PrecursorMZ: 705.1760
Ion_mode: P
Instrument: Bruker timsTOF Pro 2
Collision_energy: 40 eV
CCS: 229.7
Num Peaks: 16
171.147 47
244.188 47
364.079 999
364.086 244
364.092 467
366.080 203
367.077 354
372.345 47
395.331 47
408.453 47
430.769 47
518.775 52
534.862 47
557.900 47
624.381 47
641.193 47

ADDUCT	[2M+Na]+
NEUTRAL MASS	341.0931
FORMULA	C18H16ClN3O2
SMILES	CCC(=O)Nc1ccc(Cl)c(NC(=O)c2cccc3cc[nH]c23)c1
